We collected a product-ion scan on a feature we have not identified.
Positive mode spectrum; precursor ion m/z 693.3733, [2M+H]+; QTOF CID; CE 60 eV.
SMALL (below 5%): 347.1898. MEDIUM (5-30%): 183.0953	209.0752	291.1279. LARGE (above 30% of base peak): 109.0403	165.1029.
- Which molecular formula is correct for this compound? C18H26N4OS
- Translate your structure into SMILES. Cc1cnc(C2CCN(C(=O)c3cn(C(C)(C)C)nc3C)CC2)s1
